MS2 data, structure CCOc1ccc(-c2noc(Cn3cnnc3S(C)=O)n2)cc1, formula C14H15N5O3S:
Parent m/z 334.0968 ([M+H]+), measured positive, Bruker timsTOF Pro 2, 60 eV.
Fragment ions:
High, above 30% of base peak: [77.0389,93.0339,102.9963,119.0366,133.0399,134.0477,147.0555]
Mid, 5-30%: [65.0389,71.9900,75.9854,79.0420,81.0336,91.0544,92.0491,95.0498,107.0366,108.0440,118.0532,130.0074,175.0876]
